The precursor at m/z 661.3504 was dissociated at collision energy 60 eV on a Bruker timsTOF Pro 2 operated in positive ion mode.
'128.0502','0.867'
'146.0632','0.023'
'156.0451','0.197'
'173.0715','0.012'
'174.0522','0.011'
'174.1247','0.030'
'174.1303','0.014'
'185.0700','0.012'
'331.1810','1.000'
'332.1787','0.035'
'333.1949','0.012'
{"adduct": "[2M+H]+", "formula": "C22H22N2O", "groups": "amide; benzene ring; pyridine; piperidine", "smiles": "O=C(c1nccc2ccccc12)N1CCC(Cc2ccccc2)CC1"}
